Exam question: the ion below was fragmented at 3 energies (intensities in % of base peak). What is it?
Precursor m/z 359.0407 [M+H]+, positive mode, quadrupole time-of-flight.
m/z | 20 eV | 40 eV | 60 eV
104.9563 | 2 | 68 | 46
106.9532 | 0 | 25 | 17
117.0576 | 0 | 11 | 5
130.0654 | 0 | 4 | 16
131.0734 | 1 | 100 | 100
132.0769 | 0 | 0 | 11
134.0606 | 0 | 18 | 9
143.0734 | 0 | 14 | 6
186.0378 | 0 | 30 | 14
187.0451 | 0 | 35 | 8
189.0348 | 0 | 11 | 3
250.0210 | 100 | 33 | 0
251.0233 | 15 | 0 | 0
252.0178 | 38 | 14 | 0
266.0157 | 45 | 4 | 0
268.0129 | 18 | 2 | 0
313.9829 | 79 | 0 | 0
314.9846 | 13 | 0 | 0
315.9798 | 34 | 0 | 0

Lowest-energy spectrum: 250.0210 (C11H9ClN3S+) on top. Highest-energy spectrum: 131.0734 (C9H9N+) on top.
Which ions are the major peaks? 313.9829 C11H9ClN3O2S2+, 250.0210 C11H9ClN3S+, 131.0734 C9H9N+, 130.0654 C9H8N+, 117.0576 C8H7N+
Which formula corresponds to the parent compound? C13H15ClN4O2S2
Structure, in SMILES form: CN(C)S(=O)(=O)c1ccc2c(c1)CCN2Cc1nnsc1Cl
